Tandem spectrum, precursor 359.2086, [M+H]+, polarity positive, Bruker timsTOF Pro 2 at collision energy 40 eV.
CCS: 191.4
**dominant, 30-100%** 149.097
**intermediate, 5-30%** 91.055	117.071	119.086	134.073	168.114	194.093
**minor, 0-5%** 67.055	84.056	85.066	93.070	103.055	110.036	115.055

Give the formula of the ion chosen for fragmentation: C19H27N4O3+. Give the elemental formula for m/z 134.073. C7H8N3+. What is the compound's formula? C19H26N4O3. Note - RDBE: 9. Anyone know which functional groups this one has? methoxy, urea, benzene ring, pyrazole. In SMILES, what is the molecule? COc1ccc(C)cc1CCNC(=O)Nc1cnn(CC2CCCO2)c1.
